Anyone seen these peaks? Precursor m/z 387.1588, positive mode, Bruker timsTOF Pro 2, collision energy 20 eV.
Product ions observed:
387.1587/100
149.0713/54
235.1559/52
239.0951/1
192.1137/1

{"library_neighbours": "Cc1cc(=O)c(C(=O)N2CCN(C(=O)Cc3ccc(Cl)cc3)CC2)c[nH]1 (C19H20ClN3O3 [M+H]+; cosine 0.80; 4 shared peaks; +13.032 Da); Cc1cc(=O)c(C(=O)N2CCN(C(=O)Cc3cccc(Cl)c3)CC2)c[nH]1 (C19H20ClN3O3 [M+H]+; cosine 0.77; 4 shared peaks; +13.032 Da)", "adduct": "[M+H]+", "formula": "C20H23ClN4O2", "fragments": "235.1559 C12H19N4O+; 149.0713 C8H9N2O+", "rdbe": "11", "smiles": "C(C(=O)N1CCN(C(=O)c2[nH]nc3c2CCCC3)CC1)c1ccc(Cl)cc1"}
